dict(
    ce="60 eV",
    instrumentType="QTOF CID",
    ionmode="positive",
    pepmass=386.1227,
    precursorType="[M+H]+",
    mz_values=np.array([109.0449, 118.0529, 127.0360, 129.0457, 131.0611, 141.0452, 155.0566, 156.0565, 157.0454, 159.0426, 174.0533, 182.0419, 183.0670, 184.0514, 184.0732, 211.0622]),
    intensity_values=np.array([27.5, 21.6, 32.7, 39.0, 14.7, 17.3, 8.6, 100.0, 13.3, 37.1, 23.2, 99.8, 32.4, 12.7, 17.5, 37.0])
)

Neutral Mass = 385.1150
Precursor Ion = C19H15F3N5O+
Fragments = 211.0622 C11H7N4O+; 182.0419 C9H6F2NO+; 159.0426 C8H6F3+
Formula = C19H14F3N5O
Smiles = c1cc(-n2ncc(C#N)c2N)ccc1C(=O)Nc1cc(C)cc(C(F)(F)F)c1
